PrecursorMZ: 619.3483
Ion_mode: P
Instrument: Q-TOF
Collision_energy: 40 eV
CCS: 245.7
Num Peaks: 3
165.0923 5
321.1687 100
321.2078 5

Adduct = [2M+Na]+
Formula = C17H22N4O
